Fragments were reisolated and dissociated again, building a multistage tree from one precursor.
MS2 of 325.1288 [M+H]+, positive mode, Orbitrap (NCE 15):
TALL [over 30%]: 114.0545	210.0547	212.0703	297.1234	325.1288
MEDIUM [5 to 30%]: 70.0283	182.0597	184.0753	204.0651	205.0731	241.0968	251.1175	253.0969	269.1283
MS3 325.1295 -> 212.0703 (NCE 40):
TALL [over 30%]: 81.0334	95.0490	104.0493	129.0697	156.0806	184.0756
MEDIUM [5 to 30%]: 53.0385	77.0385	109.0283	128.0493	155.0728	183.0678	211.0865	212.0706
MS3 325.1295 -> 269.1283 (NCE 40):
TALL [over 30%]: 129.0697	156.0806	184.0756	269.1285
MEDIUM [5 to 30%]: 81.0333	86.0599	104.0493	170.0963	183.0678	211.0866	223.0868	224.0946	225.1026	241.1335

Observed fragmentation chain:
C17H17N4O3+ -(CN2O)-> C16H17N2O2+
Proposed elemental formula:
C17H16N4O3
Structure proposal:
O=C(c1nnn(-c2ccccc2)c1-c1ccco1)N1CCOCC1
